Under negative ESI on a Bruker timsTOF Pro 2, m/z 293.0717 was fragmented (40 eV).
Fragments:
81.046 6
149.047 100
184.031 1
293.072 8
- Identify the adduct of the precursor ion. [M-H]-
- Which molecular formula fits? C12H14N4O3S
- Top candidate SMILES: CCc1nc(NC(=O)c2ccnn2C)sc1C(=O)OC
